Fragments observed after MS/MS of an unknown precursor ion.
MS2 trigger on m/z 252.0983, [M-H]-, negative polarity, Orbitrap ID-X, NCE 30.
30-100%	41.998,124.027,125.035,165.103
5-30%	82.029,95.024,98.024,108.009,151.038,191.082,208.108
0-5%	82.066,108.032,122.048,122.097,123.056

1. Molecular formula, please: C11H15N3O4
2. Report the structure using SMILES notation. CC(C)CC(NC(=O)c1ccc(=O)[nH]n1)C(=O)O
